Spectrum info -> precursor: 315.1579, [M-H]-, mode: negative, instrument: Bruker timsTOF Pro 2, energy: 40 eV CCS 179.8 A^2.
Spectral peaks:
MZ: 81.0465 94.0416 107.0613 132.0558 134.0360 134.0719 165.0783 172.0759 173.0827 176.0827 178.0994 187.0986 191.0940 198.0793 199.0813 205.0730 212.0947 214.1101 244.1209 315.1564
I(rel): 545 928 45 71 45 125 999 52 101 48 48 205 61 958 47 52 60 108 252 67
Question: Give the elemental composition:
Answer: C15H20N6O2
Question: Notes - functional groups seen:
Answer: amide; pyrazole
Question: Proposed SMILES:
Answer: CCNC(=O)c1ccc(NC2CCOC2c2ccnn2C)nn1
